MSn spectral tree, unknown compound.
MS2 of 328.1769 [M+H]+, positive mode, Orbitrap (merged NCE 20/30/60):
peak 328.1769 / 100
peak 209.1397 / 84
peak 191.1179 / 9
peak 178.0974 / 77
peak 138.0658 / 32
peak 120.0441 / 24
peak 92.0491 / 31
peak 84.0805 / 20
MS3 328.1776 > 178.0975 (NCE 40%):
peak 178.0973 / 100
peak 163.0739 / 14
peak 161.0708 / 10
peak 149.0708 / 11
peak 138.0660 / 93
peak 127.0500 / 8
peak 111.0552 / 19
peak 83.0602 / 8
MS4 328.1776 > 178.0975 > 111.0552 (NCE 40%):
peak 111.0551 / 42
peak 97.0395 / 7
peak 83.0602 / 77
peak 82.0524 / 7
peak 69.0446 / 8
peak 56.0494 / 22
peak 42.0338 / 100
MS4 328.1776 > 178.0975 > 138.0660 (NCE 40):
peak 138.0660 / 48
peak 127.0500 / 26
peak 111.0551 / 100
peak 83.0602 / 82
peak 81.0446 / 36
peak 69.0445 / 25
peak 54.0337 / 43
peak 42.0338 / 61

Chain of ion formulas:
C17H22N5O2+ -(C8H10N2O)-> C9H12N3O+ -(C4H5N)-> C5H7N2O+
C17H22N5O2+ -(C8H10N2O)-> C9H12N3O+ -(C3H4)-> C6H8N3O+
Formula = C17H21N5O2
Smiles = COc1nccnc1N1CCC(N(C)C(=O)Cc2cccnc2)C1
